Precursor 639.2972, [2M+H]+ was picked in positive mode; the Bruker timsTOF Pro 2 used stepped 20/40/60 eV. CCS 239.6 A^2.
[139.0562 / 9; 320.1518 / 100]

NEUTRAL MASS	319.1445
FORMULA	C15H18FN5O2
RDBE	9
